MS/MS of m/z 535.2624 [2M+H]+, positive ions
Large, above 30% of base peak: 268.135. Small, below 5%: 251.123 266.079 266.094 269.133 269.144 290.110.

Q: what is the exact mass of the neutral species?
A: 267.1271
Q: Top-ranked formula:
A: C14H18FNO3
Q: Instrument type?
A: Bruker timsTOF Pro 2
Q: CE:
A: 20 eV
Q: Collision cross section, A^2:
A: 225.8
